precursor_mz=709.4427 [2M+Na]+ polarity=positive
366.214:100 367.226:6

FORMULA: C20H29N3O2
FRAGMENTS: 366.214 C20H29N3NaO2+
INSTRUMENT: Bruker timsTOF Pro 2
COLLISION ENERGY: 20 eV
CCS: 263.9
